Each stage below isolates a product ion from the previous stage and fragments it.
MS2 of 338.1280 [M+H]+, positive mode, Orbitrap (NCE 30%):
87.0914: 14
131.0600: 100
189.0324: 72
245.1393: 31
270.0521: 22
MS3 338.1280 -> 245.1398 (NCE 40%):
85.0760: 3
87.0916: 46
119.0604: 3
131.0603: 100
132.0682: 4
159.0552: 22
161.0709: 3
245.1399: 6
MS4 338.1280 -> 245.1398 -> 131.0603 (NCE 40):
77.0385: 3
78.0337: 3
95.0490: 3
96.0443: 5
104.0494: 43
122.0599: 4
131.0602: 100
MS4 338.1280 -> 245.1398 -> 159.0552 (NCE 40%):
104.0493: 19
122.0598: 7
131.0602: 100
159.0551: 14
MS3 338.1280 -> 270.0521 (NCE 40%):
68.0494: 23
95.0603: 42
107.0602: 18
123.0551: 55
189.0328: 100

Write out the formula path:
C14H20N5O3S+ -(CH3NO2S)-> C13H17N4O+ -(C5H10N2O)-> C8H7N2+
C14H20N5O3S+ -(CH3NO2S)-> C13H17N4O+ -(C4H10N2)-> C9H7N2O+
- Which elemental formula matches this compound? C14H19N5O3S
- Proposed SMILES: CNS(=O)(=O)N1CCN(C(=O)Cc2c[nH]c3ncccc23)CC1
